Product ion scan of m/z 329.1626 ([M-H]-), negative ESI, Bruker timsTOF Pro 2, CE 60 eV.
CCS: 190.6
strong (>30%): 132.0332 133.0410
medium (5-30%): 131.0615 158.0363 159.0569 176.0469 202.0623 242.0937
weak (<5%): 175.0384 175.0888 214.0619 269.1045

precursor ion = C17H21N4O3-
fragments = 242.0937 C13H12N3O2-; 202.0623 C10H8N3O2-; 176.0469 C8H6N3O2-; 159.0569 C9H7N2O-; 158.0363 C8H4N3O-; 133.0410 C7H5N2O-; 132.0332 C7H4N2O-; 131.0615 C8H7N2-
formula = C17H22N4O3
groups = amide, benzene ring, imidazole
smiles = CC(C)n1c(=O)[nH]c2ccc(C(=O)NC3CCC(C(N)=O)C3)cc21
